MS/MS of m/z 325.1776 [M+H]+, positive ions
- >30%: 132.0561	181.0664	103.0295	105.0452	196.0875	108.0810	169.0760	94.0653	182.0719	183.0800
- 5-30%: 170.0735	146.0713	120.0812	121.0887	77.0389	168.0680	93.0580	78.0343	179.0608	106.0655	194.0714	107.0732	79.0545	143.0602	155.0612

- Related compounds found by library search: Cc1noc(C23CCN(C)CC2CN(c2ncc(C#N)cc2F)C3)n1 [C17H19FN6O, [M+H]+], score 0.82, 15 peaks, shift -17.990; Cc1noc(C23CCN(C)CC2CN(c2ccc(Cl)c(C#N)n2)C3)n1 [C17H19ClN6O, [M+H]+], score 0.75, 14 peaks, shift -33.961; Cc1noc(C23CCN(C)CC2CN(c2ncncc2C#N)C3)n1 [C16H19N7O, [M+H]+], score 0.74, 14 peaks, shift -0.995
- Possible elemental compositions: C17H20N6O (+1.4 ppm), C22H22F2 (+4.2 ppm), C15H30Cl2N2O (-9.9 ppm); 35 CHNOPSFCl formulas within 10 ppm
- Molecular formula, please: C17H20N6O
- Annotated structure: Cc1noc(C23CCN(C)CC2CN(c2ncccc2C#N)C3)n1
- MS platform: Bruker timsTOF Pro 2
- Energy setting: 60 eV
- Collision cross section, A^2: 173.7
